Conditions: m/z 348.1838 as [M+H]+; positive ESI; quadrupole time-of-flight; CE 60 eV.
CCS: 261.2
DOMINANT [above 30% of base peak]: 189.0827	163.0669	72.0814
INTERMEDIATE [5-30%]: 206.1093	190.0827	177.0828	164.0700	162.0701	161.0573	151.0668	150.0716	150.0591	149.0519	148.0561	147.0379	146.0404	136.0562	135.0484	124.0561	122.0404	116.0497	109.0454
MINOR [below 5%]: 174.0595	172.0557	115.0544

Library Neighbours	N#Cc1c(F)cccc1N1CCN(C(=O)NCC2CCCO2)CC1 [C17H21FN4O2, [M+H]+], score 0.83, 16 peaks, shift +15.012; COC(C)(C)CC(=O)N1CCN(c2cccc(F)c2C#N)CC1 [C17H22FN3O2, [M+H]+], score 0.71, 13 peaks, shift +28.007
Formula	C17H22FN5O2
Fragments	189.0827 C11H10FN2+; 163.0669 C9H8FN2+; 72.0814 C4H10N+
Smiles	CCCC(NC(N)=O)C(=O)N1CCN(c2cccc(F)c2C#N)CC1
Name	[(2R)-1-[4-(2-cyano-3-fluorophenyl)piperazin-1-yl]-1-oxopentan-2-yl]urea
